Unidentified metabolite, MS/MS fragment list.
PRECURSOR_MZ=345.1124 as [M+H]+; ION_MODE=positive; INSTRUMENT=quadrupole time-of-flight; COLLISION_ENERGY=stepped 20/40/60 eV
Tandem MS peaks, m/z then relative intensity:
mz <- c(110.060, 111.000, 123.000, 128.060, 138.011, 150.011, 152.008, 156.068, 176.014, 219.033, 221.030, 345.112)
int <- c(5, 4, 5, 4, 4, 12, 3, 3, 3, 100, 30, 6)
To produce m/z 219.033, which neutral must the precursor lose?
C6H10N2O
Write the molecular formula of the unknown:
C17H17ClN4O2
Unsaturation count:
11
Canonical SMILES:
Cc1nn(-c2ccc(Cl)cc2)cc1C(=O)NCc1nc(C)c(C)o1
